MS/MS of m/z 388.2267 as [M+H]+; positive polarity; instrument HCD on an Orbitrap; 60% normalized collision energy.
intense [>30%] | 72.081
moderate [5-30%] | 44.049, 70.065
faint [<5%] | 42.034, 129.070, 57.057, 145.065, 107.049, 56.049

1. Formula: C26H29NO2
2. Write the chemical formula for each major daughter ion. 129.070 C10H9+, 72.081 C4H10N+, 70.065 C4H8N+, 44.049 C2H6N+, 42.034 C2H4N+
3. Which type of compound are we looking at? Phenylpropanoids and polyketides / Stilbenes
4. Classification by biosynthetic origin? Shikimates and Phenylpropanoids > Flavonoids > Chalcones
5. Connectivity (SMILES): CCC(=C(c1ccc(O)cc1)c1ccc(OCCN(C)C)cc1)c1ccccc1
6. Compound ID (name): 4-Hydroxytamoxifen
7. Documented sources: Penicillium aurantiacobrunneum
